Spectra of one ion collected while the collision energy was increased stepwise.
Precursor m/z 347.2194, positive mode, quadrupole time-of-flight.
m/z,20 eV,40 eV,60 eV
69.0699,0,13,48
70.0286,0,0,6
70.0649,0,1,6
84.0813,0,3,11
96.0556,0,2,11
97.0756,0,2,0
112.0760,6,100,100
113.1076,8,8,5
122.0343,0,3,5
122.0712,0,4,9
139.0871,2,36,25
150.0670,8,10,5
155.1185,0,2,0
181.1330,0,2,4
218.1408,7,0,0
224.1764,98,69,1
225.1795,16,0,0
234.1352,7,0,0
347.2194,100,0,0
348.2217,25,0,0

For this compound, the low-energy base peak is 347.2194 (C17H27N6O2+) and the high-energy base peak is 112.0760 (C6H10NO+).
{"adduct": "[M+H]+", "fragments": "224.1764 C12H22N3O+, 139.0871 C7H11N2O+, 112.0760 C6H10NO+, 96.0556 C4H6N3+, 84.0813 C5H10N+, 69.0699 C5H9+", "formula": "C17H26N6O2", "smiles": "CC(C(=O)Nc1ncccn1)N1CCN(C(=O)N2CCCCC2)CC1"}
